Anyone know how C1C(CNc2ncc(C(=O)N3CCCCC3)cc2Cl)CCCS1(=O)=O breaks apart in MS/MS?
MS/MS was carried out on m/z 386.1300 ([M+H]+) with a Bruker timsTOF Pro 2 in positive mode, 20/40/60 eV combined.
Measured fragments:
386.1309(100)  301.0416(43)  147.0479(20)  81.0707(12)  278.1063(8)
155.0014(4)  79.0550(4)  303.0447(3)  83.0862(3)  195.0323(3)
CCS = 194.7
